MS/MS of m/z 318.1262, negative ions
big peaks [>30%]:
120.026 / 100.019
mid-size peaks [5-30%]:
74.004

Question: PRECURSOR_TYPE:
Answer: [M-H]-
Question: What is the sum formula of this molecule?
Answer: C16H18FN3O3
Question: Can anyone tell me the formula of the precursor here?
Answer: C16H17FN3O3-
Question: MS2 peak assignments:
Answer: 120.026 C7H3FN-, 100.019 C7H2N-
Question: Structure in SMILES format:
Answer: CNC(=O)C1(COC)CCCN1C(=O)c1ccc(F)c(C#N)c1
Question: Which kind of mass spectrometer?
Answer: Bruker timsTOF Pro 2
Question: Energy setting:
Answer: 20/40/60 eV combined
Question: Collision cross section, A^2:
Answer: 169.6
